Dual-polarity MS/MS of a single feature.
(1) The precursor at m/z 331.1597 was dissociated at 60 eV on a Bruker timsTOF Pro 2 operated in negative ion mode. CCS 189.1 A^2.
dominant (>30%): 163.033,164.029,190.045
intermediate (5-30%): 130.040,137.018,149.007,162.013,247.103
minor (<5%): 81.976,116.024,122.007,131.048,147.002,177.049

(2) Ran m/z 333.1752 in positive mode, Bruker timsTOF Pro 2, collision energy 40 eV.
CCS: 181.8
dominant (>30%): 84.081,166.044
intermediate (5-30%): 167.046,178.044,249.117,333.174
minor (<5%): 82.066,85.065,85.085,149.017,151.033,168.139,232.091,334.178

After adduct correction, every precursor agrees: 332.1670 from 331.1597 as [M-H]-; 332.1679 from 333.1752 as [M+H]+.
1. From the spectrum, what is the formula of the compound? C17H24N4OS
2. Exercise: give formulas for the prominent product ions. from the [M-H]- precursor, 247.103 C12H15N4S-, 190.045 C9H8N3S-, 164.029 C7H6N3S-, 163.033 C8H7N2S-, 137.018 C6H5N2S-
3. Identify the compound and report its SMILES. Cc1csc2ncnc(NC3CCN(C(=O)CC(C)C)CC3)c12
4. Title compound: 3-methyl-1-[4-({5-methylthieno[2,3-d]pyrimidin-4-yl}amino)piperidin-1-yl]butan-1-one
